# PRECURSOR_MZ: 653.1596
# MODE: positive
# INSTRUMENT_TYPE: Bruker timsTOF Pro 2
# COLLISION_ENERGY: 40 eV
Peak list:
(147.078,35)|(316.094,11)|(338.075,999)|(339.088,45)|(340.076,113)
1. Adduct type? [2M+Na]+
2. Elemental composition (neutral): C13H15F2N3O2S
3. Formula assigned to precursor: C26H30F4N6NaO4S2+
4. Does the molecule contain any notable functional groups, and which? sulfonamide; benzene ring; pyrazole; aryl fluoride
5. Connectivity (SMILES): Cc1cc(S(=O)(=O)Nc2ccn(C(C)C)n2)c(F)cc1F
